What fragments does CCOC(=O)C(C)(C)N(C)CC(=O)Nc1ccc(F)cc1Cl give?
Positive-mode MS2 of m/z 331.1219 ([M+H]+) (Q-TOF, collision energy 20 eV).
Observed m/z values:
Faint (below 5%): 217.0543 | Moderate (5-30%): 130.1232 | Intense (above 30% of base peak): 158.1181 257.0859 331.1226
Ion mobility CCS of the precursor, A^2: 178.7
